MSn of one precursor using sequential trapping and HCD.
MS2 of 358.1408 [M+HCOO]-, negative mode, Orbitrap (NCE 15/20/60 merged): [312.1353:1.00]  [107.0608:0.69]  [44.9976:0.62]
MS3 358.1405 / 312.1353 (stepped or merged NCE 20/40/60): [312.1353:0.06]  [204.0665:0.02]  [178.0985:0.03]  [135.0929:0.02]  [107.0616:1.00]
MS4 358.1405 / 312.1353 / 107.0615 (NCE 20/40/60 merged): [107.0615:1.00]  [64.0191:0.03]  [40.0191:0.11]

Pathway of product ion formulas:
C18H20N3O5-, minus CH2O2 gives C17H18N3O3-, minus C11H11NO3 gives C6H7N2-
{"formula": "C17H19N3O3", "smiles": "Cc1nc2c([nH]1)CC(C(=O)NCc1ccc3c(c1)OCO3)CC2"}
